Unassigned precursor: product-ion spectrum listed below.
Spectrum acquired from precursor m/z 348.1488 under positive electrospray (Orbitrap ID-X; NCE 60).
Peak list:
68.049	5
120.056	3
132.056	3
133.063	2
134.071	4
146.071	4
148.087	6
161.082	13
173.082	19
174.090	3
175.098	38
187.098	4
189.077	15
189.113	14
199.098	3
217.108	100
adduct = [M+H]+
formula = C16H21N5O2S
smiles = C1CSCCN1C(=O)C1CN(c2nccn3nc(C)cc23)CCO1
